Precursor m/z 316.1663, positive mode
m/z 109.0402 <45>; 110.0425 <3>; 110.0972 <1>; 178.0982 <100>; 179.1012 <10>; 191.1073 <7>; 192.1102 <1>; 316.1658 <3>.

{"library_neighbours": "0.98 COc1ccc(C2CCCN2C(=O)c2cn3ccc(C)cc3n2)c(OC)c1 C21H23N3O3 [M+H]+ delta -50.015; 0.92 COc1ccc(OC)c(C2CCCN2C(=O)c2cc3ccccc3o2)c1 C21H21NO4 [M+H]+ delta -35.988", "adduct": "[M+H]+", "formula": "C17H21N3O3", "fragments": "191.1073 C12H15O2+; 178.0982 C9H12N3O+; 109.0402 C5H5N2O+", "groups": "methoxy; benzene ring; pyrrolidine", "smiles": "COc1ccc(C2CCCN2c2nc(C3CC3)no2)c(OC)c1", "instrument": "Bruker timsTOF Pro 2", "collision_energy": "20 eV", "ccs": "170.7"}
